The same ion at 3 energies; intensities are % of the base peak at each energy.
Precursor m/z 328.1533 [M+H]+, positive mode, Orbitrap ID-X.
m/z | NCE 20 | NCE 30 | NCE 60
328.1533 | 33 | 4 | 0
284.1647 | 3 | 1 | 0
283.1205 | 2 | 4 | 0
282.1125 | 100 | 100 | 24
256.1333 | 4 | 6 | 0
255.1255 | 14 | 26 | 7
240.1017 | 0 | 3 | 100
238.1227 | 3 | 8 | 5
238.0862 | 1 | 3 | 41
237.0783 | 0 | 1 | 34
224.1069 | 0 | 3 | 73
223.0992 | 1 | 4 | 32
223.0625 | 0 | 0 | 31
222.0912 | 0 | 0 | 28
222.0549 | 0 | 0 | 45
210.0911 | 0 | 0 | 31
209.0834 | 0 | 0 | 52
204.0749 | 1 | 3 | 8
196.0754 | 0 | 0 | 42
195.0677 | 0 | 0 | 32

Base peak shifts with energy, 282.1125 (C17H16NO3+) first, then 240.1017 (C15H14NO2+) at the top of the ramp.
FRAGMENTS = 282.1125 C17H16NO3+; 255.1255 C16H17NO2+; 240.1017 C15H14NO2+; 238.0862 C15H12NO2+; 237.0783 C15H11NO2+; 224.1069 C15H14NO+; 223.0992 C15H13NO+; 223.0625 C14H9NO2+
FORMULA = C19H21NO4
SMILES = CCOC(=O)c1c(C)n(CCO)c2c1cc(OC)c1ccccc12
